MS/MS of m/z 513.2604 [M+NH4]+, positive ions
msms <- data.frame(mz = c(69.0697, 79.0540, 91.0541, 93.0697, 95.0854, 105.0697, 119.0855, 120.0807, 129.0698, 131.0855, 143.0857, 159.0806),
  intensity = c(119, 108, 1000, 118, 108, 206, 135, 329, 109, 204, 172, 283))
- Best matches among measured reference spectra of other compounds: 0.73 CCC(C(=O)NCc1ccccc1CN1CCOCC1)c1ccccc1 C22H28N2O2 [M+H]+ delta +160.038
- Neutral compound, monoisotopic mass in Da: 495.2257
- Which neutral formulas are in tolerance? C22H34F4N3O3P (-1.6 ppm), C28H33NO7 (+1.8 ppm), C18H31F6N5O4 (-2.9 ppm), C23H42ClNO4S2 (+4.4 ppm), C27H36F3NS2 (+4.9 ppm); 105 CHNOPSFCl formulas within 5 ppm
- Molecular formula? C28H33NO7
- Assign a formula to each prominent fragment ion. 143.0857 C11H11+; 120.0807 C8H10N+; 119.0855 C9H11+; 105.0697 C8H9+; 93.0697 C7H9+; 91.0541 C7H7+; 79.0540 C6H7+; 69.0697 C5H9+
- Motif-indicating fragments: 91.0541 = benzyl/tropylium
- Assign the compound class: Cytochalasans
- Best-matching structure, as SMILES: C1(C)C2C(Cc3ccccc3)NC(=O)C23OC(=O)OC=CC(C)(O)C(=O)C(C)CC=CC3C2OC12C
- Instrument: Orbitrap ID-X
- CE: NCE 60%
